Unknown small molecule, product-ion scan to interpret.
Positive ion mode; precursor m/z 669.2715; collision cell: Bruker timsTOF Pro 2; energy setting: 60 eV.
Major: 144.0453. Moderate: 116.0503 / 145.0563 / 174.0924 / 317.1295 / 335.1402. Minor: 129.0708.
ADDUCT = [2M+H]+
FORMULA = C20H18N2O3
SMILES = N#CCc1cccc(C(=O)N2CC(C(=O)O)C(c3ccccc3)C2)c1
